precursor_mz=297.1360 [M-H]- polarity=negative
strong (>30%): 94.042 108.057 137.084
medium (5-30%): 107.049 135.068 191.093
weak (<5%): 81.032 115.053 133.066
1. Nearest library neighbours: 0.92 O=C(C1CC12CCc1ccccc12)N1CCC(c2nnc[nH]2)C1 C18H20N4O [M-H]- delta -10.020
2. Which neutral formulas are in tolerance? C16H18N4O2 (+1.0 ppm), C15H23ClN2O2 (-5.1 ppm), C11H18F4N4O (+5.4 ppm), C9H15FN10O (+6.2 ppm), C10H20F2N4O4 (-6.7 ppm); 27 CHNOPSFCl formulas within 10 ppm
3. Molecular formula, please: C16H18N4O2
4. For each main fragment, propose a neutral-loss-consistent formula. 137.084 C6H9N4-; 108.057 C5H6N3-; 94.042 C4H4N3-
5. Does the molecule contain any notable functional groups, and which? amide, benzene ring, pyrrolidine
6. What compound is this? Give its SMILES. O=C(C1CCc2ccccc2O1)N1CCC(c2nnc[nH]2)C1
7. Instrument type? Bruker timsTOF Pro 2
8. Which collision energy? 60 eV
9. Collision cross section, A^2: 174.6
